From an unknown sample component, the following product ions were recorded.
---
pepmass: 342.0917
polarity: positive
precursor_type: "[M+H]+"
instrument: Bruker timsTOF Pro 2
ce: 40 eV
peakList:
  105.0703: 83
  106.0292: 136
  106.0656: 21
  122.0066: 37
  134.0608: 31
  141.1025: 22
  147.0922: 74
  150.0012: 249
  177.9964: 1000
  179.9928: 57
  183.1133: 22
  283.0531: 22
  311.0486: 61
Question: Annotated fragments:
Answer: 311.0486 C16H11N2O3S+, 177.9964 C8H4NO2S+, 150.0012 C7H4NOS+, 147.0922 C9H11N2+, 134.0608 C8H8NO+, 122.0066 C6H4NS+
Question: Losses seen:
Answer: CH5N (methylamine) to 311.0486
Question: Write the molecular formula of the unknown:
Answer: C17H15N3O3S
Question: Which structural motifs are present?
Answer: amide, benzene ring, furan, thiazole
Question: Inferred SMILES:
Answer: CNC(=O)c1ccc(C)c(NC(=O)c2csc(-c3ccoc3)n2)c1
